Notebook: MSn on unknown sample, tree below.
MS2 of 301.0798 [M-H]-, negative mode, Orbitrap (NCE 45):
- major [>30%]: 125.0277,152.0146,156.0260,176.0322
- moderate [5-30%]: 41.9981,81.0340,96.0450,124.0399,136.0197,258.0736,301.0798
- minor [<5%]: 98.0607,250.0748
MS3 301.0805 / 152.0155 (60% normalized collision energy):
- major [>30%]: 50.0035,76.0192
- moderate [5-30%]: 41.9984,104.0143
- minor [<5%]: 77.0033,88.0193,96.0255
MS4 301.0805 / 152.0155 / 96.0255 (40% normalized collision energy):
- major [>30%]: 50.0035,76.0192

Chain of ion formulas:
C13H12F3N2O3-, minus C6H9F2NO gives C7H3FNO2-, minus C2O2 gives C5H3FN-
1. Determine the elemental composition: C13H13F3N2O3
2. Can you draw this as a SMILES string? c1(NC(=O)C2CCCC(=O)N2)ccc(OC(F)F)c(F)c1
